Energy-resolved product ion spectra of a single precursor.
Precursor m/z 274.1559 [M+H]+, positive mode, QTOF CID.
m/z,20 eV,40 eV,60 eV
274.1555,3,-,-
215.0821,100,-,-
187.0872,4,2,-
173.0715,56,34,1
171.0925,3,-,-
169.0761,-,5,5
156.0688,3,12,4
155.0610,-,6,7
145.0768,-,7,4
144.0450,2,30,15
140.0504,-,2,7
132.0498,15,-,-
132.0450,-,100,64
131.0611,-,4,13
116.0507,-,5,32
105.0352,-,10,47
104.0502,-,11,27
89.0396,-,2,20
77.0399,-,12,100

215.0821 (C12H11N2O2+) rules the low-energy spectrum, and 77.0399 (C6H5+) rules the high-energy one.
- Suggest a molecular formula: C15H19N3O2
- SMILES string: Cc1cc(CNc2ccccc2C(=O)NC(C)C)no1
